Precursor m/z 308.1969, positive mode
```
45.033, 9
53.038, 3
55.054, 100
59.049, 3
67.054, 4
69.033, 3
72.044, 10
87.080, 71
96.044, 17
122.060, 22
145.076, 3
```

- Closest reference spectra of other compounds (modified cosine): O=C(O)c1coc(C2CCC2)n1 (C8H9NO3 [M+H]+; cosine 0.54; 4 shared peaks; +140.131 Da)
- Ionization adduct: [M+H]+
- What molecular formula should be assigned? C16H25N3O3
- Enter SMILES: COCC(C)(C)C(=O)N1CCCC(c2noc(C3CC3)n2)C1
- Instrument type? Orbitrap ID-X
- Which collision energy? 60% (normalized)
